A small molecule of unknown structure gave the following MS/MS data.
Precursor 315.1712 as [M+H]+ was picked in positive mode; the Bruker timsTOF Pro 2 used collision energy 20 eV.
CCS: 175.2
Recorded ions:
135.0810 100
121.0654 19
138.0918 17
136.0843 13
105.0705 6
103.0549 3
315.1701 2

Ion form [M+H]+; neutral M computed as 315.1712 - 1.0073 = 314.1639.
Mass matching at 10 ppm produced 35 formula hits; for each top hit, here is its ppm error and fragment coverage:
C15H23FN2O4 -0.8 ppm, 100%
C18H22N2O3 +2.8 ppm, 100%
C12H23N6O2P +6.1 ppm, 100%
Rather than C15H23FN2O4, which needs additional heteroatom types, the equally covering C18H22N2O3 is selected (+2.8 ppm, RDBE 9).
Formulas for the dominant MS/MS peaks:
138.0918 C8H12NO+, loss of C10H11NO2
135.0810 C9H11O+, loss of C9H12N2O2
121.0654 C8H9O+, loss of C10H14N2O2
105.0705 C8H9+, loss of C10H14N2O3
Here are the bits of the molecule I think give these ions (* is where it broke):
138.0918 *NC(CO)c1ccccc1
135.0810 *Cc1ccc(C)cc1OC
Pretty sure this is COc1cc(C)ccc1CNC(=O)NC(CO)c1ccccc1 - formula checks out as C18H22N2O3.
Stereochemistry: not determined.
